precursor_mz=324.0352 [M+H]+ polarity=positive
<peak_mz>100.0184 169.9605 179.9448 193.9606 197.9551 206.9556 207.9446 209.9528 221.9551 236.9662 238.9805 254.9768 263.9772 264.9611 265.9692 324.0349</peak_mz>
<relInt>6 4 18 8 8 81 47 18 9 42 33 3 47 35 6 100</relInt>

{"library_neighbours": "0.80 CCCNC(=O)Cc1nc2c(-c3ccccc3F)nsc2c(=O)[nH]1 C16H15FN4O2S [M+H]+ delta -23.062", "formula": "C13H14BrN3O2", "smiles": "Brc1ccc2c(=O)[nH]c(CC(=O)NC(C)C)nc2c1", "name": "2-(7-bromo-4-oxo-3,4-dihydroquinazolin-2-yl)-N-(propan-2-yl)acetamide", "instrument": "Bruker timsTOF Pro 2", "collision_energy": "20/40/60 eV combined", "ccs": "167.7"}
